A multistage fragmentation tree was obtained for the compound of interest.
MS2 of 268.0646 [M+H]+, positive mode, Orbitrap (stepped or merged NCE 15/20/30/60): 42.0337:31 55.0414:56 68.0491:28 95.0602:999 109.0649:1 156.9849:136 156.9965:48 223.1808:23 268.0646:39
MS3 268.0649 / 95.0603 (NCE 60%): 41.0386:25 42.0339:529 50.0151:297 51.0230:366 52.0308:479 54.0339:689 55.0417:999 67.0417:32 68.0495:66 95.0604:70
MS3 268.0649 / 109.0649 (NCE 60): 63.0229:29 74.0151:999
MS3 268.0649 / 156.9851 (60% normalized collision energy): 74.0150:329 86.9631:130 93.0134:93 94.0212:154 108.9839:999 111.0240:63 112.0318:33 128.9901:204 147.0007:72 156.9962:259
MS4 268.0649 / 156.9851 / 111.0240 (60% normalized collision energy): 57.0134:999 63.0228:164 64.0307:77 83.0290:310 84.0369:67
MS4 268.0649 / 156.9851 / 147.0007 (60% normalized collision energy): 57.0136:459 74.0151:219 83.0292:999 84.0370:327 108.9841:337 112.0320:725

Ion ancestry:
C12H12ClFN3O+, minus C7H5ClFNO gives C5H7N2+
C12H12ClFN3O+, minus C5H9N3 gives C7H3ClFO+
Formula	C12H11ClFN3O
Smiles	Cn1ccc(CNC(=O)c2ccc(F)cc2Cl)n1
